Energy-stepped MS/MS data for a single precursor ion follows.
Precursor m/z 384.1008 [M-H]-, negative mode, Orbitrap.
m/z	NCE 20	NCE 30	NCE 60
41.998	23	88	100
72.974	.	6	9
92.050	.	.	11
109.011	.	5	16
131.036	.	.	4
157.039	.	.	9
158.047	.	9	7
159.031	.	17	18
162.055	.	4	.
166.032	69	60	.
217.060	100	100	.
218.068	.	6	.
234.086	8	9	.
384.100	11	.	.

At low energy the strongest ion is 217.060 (C11H9N2O3-), but at high energy 41.998 (CNO-) outgrows it.
1. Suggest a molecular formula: C19H19N3O4S
2. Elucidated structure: S(CC(=O)NN1CC(=O)N(c2cccc(OC)c2)CC1=O)c1ccccc1
